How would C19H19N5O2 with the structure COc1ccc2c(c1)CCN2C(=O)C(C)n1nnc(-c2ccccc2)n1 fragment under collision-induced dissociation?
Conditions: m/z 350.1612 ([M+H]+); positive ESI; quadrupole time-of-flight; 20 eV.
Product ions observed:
+++ (over 30%): 148.0763 [C9H10NO+] 176.1075 [C11H14NO+] 204.1021 [C12H14NO2+]
++ (5 to 30%): 145.0763 176.0709 [C10H10NO2+] 251.1180 252.1262 294.1609 322.1556
+ (up to 5%): 104.0503 [C7H6N+] 147.0917 161.0969 188.0943 [C9H10N5+] 219.1139 350.1611 [C19H20N5O2+]
CCS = 272.4
